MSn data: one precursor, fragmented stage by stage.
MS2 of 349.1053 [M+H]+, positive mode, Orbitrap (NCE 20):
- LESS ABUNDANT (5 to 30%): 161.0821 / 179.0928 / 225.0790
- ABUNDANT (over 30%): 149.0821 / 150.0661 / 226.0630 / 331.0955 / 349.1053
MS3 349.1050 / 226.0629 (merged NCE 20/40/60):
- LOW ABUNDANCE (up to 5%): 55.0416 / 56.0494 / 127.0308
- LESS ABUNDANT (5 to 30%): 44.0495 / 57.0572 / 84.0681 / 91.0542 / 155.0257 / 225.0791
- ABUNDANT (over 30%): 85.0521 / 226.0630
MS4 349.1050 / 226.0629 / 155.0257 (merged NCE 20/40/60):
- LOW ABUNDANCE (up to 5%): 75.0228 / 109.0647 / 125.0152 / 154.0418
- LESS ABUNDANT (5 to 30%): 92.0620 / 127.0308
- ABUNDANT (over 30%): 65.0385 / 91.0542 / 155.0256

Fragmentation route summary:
C16H18ClN4O3+, minus C5H5N3O gives C11H13ClNO2+, minus C3H5NO gives C8H8ClO+
1. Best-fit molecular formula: C16H17ClN4O3
2. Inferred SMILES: c1cncc(C(=O)NCCNC(=O)COc2ccc(Cl)c(C)c2)n1
